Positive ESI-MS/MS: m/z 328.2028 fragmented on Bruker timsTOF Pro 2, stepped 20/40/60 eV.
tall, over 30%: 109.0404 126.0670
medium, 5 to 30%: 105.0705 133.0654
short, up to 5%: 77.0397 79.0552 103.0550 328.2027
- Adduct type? [M+H]+
- Neutral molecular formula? C19H25N3O2
- Notes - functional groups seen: amide, benzene ring, pyrazole
- Suggested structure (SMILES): CCC(CC)n1nc(C)cc1C(=O)NC1COc2ccc(C)cc21
